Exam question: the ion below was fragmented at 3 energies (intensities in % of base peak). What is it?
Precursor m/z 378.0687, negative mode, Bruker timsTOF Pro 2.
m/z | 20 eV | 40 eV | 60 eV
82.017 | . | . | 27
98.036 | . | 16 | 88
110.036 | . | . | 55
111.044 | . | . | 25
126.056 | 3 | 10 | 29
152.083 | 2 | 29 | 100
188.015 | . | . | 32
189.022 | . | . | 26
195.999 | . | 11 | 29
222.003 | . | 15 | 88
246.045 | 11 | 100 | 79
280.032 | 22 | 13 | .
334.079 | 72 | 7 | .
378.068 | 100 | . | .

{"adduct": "[M-H]-", "fragments": "334.079 C16H17ClN3OS-, 280.032 C12H11ClN3OS-, 195.999 C9H7ClNS-, 126.056 C6H8NO2-, 111.044 C6H7O2-", "formula": "C17H18ClN3O3S", "smiles": "Cc1sc(NC(=O)CN2CCC(C(=O)O)C2)nc1-c1ccc(Cl)cc1", "name": "1-({[4-(4-chlorophenyl)-5-methyl-1,3-thiazol-2-yl]carbamoyl}methyl)pyrrolidine-3-carboxylic acid"}
